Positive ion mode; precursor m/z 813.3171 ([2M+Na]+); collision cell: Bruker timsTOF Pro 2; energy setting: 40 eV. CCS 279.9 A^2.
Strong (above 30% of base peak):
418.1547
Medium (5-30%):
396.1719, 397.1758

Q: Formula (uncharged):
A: C22H22FN3O3
Q: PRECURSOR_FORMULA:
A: C44H44F2N6NaO6+
Q: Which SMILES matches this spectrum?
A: COc1ccccc1CNC(=O)C1CCOC1c1cnn(-c2ccccc2F)c1
Q: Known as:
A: (2S,3S)-2-[1-(2-fluorophenyl)-1H-pyrazol-4-yl]-N-[(2-methoxyphenyl)methyl]oxolane-3-carboxamide
